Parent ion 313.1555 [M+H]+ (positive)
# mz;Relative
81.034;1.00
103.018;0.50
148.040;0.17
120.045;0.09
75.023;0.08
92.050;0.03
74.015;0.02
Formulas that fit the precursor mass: C18H20N2O3 (+2.7 ppm), C10H24N4O5S (+4.7 ppm), C9H25N6O2PS (-4.8 ppm), C13H20F4N2O2 (+6.8 ppm); 36 CHNOPSFCl formulas within 10 ppm. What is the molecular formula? C18H20N2O3. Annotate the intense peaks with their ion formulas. 148.040 C8H6NO2+; 120.045 C7H6NO+; 103.018 C7H3O+; 81.034 C5H5O+; 75.023 C6H3+. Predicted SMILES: C1CCC(N(Cc2ccco2)C(=O)c2ccc(C(N)=O)cc2)C1. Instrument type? Bruker timsTOF Pro 2. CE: 60 eV. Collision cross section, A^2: 176.9.
